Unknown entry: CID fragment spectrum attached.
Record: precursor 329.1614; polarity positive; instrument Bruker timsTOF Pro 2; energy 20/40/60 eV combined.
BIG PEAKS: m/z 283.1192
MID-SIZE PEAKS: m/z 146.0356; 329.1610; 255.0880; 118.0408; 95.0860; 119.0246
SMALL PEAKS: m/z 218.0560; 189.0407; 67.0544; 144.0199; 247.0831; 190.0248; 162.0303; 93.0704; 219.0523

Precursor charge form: [M+H]+. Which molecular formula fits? C17H20N4O3. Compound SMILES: CCOC(=O)c1cnn2c(C(=O)N3CCC4(CCC4)C3)ccnc12.
